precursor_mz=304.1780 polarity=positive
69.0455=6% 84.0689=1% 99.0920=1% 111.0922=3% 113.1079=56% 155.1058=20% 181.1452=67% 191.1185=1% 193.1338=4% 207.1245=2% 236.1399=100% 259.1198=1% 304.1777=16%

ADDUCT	[M+H]+
NEUTRAL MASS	303.1695
FORMULA	C15H21N5O2
FRAGMENTS	236.1399 C12H18N3O2+, 181.1452 C9H17N4+, 113.1079 C6H13N2+
GROUPS	tertiary amine; urea; piperazine; furan; imidazole
SMILES	CCN1CCN(C(=O)NCc2ccoc2)CC1c1ncc[nH]1
INSTRUMENT	Bruker timsTOF Pro 2
COLLISION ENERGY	20 eV
